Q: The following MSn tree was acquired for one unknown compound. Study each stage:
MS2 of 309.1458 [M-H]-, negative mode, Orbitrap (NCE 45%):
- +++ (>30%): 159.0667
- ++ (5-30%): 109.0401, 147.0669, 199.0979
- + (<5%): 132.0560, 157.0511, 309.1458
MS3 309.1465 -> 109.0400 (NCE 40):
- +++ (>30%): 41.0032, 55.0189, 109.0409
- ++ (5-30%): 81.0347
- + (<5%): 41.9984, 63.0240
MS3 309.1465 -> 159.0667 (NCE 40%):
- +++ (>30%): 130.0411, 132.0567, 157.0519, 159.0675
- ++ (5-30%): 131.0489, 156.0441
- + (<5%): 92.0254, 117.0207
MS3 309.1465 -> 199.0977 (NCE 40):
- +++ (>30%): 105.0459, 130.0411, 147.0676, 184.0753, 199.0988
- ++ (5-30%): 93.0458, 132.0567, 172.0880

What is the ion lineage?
C16H17N6O- -(C11H12N4)-> C5H5N2O-
C16H17N6O- -(C8H10N2O)-> C8H7N4-
C16H17N6O- -(C5H6N2O)-> C11H11N4-
Formula: C16H18N6O
Smiles: c12[nH]c(C)cc1ncnc2N1CC(Cn2nc(C)ccc2=O)C1
Name: 6-methyl-2-[(1-{6-methyl-5H-pyrrolo[3,2-d]pyrimidin-4-yl}azetidin-3-yl)methyl]-2,3-dihydropyridazin-3-one
